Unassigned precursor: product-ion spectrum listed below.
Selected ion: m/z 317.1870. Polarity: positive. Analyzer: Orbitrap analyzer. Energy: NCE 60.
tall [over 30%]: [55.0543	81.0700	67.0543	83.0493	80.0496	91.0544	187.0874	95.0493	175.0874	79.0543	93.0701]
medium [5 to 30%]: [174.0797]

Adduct [M+H]+ -> M = 317.1870 - 1.0073 = 316.1797 Da
Mass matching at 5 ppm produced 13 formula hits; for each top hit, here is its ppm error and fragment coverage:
C15H25FN2O4 -0.4 ppm, 82%
C11H24N8OS +1.1 ppm, 82%
C16H29O4P -2.0 ppm, 73%
C18H24N2O3 +3.3 ppm, 100%
C16H21FN6 -4.6 ppm, 66%
Top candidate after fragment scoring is C18H24N2O3 at +3.3 ppm with RDBE 8.
Sub-formulas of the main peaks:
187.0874 C11H11N2O+, loss of C7H14O2
175.0874 C10H11N2O+, loss of C8H14O2
95.0493 C6H7O+, loss of C12H18N2O2
91.0544 C7H7+, loss of C11H18N2O3
83.0493 C5H7O+, loss of C13H18N2O2
81.0700 C6H9+, loss of C12H16N2O3
80.0496 C5H6N+, loss of C13H19NO3
67.0543 C5H7+, loss of C13H18N2O3
55.0543 C4H7+, loss of C14H18N2O3
Interpreted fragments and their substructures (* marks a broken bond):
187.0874 *C(*)Nc1ccc2nc(C3CC3)oc2c1
175.0874 *Nc1ccc2nc(C3CC3)oc2c1
95.0493 *C(*)C1CCOCC1
83.0493 *C1CCOCC1
We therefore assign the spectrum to COCC(Nc1ccc2nc(C3CC3)oc2c1)C1CCOCC1, a compound of formula C18H24N2O3.
